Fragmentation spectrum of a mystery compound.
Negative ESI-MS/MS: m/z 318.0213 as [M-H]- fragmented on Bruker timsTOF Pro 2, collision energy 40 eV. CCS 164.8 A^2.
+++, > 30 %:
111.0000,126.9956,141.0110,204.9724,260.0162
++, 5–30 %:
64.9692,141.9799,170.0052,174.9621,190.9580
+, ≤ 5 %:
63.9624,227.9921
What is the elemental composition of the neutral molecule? C12H14ClNO5S
Connectivity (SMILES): C=CCN(CC(=O)O)S(=O)(=O)c1ccc(Cl)cc1OC
